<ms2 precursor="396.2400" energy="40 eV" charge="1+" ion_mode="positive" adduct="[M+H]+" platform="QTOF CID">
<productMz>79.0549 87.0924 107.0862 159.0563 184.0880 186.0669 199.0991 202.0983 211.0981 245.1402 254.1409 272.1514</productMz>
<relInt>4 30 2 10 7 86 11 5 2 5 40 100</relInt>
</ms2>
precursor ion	C22H30N5O2+
fragments	272.1514 C14H18N5O+; 254.1409 C14H16N5+; 186.0669 C10H8N3O+
formula	C22H29N5O2
smiles	Cc1ccc(-n2cnnc2)c(C(=O)N2CCN(C(=O)CCC3CCCC3)CC2)c1
name	3-cyclopentyl-1-{4-[5-methyl-2-(4H-1,2,4-triazol-4-yl)benzoyl]piperazin-1-yl}propan-1-one
